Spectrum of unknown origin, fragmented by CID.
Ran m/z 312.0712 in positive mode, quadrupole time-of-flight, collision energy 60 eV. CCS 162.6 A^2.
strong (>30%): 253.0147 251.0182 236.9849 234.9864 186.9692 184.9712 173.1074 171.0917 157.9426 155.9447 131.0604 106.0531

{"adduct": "[M+H]+", "formula": "C13H18BrN3O", "smiles": "NC(=O)CCC1CCCN(c2cncc(Br)c2)C1"}
